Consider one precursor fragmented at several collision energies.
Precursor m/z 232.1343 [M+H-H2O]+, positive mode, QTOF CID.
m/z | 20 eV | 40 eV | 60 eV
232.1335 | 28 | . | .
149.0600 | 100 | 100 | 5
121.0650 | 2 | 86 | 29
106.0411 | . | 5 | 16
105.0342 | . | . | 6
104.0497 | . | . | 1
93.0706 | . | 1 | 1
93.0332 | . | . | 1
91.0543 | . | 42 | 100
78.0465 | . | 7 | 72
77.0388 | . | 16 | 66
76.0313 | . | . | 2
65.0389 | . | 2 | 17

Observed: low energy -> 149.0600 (C9H9O2+) base peak; high energy -> 91.0543 (C7H7+) base peak.
{"formula": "C14H19NO3", "smiles": "COc1ccc(C(=O)NCC2(CO)CC2)c(C)c1"}
